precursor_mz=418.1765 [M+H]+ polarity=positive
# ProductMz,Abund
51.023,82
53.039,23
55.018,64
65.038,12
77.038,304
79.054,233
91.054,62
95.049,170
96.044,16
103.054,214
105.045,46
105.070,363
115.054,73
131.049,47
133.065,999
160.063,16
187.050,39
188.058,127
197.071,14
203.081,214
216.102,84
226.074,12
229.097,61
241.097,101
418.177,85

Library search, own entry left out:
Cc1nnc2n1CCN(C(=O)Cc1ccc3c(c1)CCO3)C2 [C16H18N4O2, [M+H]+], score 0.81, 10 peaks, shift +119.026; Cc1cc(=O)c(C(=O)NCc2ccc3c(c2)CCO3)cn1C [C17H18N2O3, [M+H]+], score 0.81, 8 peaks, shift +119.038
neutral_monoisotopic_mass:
417.1689
Identify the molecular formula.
C24H23N3O4
Formula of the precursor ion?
C24H24N3O4+
Report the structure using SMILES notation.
COc1ccccc1-c1ccc(=O)n(C2CN(C(=O)C3OCCc4ccccc43)C2)n1
MS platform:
Orbitrap ID-X, MSn scans merged into one pseudo-MS2
Which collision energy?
merged NCE 20/30/40/60
